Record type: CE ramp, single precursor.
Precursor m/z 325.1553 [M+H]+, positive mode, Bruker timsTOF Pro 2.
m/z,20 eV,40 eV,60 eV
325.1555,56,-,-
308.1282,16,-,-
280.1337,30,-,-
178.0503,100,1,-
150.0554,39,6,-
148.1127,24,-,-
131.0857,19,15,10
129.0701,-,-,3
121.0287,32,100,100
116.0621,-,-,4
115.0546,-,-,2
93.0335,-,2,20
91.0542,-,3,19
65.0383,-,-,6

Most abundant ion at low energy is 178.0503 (C9H8NO3+); at high energy it is 121.0287 (C7H5O2+).
Determine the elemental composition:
C19H20N2O3
Structural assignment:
NC(=O)COc1ccccc1C(=O)NC1CCc2ccccc2C1
State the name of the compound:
2-(carbamoylmethoxy)-N-(1,2,3,4-tetrahydronaphthalen-2-yl)benzamide
